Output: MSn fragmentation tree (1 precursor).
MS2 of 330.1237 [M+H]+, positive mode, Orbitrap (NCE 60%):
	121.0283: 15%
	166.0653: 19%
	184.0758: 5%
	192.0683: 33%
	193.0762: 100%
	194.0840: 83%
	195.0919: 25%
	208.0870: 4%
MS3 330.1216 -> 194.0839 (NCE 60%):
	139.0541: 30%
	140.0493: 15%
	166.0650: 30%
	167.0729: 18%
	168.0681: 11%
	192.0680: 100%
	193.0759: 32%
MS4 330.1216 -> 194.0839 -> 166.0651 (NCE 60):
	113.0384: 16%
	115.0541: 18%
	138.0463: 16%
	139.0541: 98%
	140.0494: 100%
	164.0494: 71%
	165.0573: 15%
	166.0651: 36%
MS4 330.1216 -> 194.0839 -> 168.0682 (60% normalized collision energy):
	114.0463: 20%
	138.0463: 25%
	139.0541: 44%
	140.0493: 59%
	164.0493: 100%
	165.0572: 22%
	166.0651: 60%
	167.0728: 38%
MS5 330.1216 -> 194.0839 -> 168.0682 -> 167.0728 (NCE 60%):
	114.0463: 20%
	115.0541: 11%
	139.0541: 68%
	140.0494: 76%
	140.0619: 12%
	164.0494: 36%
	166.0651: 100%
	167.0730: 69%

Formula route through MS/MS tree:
C20H16N3O2+ -(C7H6NO2)-> C13H10N2+ -(CH2N)-> C12H8N+
C20H16N3O2+ -(C7H6NO2)-> C13H10N2+ -(C2H2)-> C11H8N2+
Question: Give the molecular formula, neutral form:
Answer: C20H15N3O2
Question: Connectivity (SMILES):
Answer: O=C(NNc1c2ccccc2nc2ccccc12)c1ccc(O)cc1
